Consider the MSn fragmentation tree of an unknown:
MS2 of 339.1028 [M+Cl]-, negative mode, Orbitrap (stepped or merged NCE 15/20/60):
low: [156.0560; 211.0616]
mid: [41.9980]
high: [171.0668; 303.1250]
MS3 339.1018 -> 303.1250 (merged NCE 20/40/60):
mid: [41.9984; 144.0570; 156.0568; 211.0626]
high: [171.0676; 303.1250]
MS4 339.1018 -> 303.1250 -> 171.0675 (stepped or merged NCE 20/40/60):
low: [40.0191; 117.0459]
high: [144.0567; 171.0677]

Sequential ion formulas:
C18H16ClN4O- -(ClH)-> C18H15N4O- -(C9H8O)-> C9H7N4-
1. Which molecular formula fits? C18H16N4O
2. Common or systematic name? 3-PHENYL-N-[2-(PYRIDIN-3-YL)PYRIMIDIN-5-YL]PROPANAMIDE
3. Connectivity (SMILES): O=C(CCc1ccccc1)Nc1cnc(-c2cccnc2)nc1
